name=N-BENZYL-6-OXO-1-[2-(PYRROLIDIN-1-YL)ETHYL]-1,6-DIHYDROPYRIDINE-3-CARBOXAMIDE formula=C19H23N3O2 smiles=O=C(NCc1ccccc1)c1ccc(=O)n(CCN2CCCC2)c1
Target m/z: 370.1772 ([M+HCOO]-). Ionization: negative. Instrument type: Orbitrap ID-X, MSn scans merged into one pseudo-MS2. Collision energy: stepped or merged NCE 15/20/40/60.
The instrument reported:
STRONG (over 30%): m/z 44.998; 94.030 [C5H4NO-]; 324.171 [C19H22N3O2-]
MEDIUM (5 to 30%): m/z 41.998 [CNO-]; 92.050 [C6H6N-]; 120.045 [C7H6NO-]; 184.076; 191.119 [C11H15N2O-]; 227.082 [C13H11N2O2-]
WEAK (up to 5%): m/z 104.051 [C7H6N-]
